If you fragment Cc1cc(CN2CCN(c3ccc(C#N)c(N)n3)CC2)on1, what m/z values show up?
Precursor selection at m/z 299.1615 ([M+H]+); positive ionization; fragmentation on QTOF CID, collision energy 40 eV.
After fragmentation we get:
medium (5-30%)	82.066 [C5H8N+]; 96.045 [C5H6NO+]; 118.040 [C6H4N3+]; 134.059 [C8H8NO+]; 135.067 [C6H7N4+]; 147.067 [C7H7N4+]; 159.067 [C8H7N4+]; 173.083 [C9H9N4+]; 201.102; 216.125 [C11H14N5+]
tall (>30%)	161.083 [C8H9N4+]; 187.098 [C10H11N4+]
CCS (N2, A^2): 170.5
